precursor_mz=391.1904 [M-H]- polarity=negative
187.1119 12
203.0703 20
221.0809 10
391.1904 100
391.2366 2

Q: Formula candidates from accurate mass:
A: C23H30F2OS (-2.2 ppm), C17H29F5O4 (-2.4 ppm), C25H28O4 (-2.8 ppm), C10H29FN8O5S (+2.8 ppm); 40 CHNOPSFCl formulas within 5 ppm
Q: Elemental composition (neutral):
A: C25H28O4
Q: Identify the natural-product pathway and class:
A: Shikimates and Phenylpropanoids; Flavonoids; Flavanones
Q: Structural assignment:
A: c1cc(O)c(CC=C(C)C)cc1C1CC(=O)c2ccc(O)c(CC=C(C)C)c2O1
Q: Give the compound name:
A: Glabrol
Q: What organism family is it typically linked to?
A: Fabaceae
Q: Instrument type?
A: Orbitrap ID-X
Q: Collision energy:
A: 20% (normalized)
